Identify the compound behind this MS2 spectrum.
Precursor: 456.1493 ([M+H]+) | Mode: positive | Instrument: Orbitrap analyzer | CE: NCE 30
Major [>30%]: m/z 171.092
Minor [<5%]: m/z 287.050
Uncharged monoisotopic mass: 455.1416. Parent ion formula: C25H22N5O2S+. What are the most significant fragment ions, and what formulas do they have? 171.092 C11H11N2+. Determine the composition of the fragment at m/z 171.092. C11H11N2+. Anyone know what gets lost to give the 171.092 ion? C14H11N3O2S. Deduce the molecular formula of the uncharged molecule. C25H21N5O2S. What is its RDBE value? 18. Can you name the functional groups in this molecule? amide; benzene ring; imidazole; thiazole; pyrimidine. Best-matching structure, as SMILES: Cn1ccnc1C(NC(=O)c1cnc2sc(Cc3ccccc3)cn2c1=O)c1ccccc1.
